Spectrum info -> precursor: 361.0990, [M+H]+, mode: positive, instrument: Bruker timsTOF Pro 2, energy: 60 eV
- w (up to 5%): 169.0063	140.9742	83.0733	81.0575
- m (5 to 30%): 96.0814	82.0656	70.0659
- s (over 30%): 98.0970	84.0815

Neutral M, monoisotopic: 360.0911. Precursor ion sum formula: C15H22ClN2O4S+. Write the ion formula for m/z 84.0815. C5H10N+. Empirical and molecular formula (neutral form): C15H21ClN2O4S. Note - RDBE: 6. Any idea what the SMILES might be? O=S(=O)(c1cc2c(cc1Cl)OCCO2)N(C)CC1CCCN1C.
